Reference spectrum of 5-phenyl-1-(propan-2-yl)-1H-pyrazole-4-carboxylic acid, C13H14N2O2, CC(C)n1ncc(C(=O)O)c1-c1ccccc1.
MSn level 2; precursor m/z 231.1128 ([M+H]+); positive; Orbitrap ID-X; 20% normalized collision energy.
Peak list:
# mz;abundance;Ion
189.0657;100;C10H9N2O2+
171.0552;75;C10H7N2O+
231.1126;23;C13H15N2O2+
213.1022;5;C13H13N2O+
